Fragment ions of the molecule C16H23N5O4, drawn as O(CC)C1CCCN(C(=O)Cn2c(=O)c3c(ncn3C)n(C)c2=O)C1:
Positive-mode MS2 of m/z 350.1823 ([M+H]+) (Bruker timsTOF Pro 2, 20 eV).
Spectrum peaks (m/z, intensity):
221.0675 100
193.0726 55
130.1234 29
350.1826 18
